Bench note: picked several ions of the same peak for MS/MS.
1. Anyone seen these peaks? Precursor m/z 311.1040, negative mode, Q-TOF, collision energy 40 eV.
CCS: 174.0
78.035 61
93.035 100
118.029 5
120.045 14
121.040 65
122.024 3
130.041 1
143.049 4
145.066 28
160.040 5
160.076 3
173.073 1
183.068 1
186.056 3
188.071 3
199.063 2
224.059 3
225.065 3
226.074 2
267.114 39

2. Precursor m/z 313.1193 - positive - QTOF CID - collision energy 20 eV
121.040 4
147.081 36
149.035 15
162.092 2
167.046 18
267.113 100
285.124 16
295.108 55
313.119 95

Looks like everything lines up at 312.1113 from 311.1040 as [M-H]-, 312.1120 from 313.1193 as [M+H]+ neutral.
1. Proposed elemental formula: C17H16N2O4
2. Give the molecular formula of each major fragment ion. from the [M-H]- precursor, 267.114 C16H15N2O2-; 145.066 C10H9O-; 121.040 C6H5N2O-; 93.035 C6H5O-; 78.035 C5H4N-
3. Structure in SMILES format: C1CCOc2ccccc2C1NC(=O)c1ccc(C(=O)O)nc1
4. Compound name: 5-[(2,3,4,5-tetrahydro-1-benzoxepin-5-yl)carbamoyl]pyridine-2-carboxylic acid
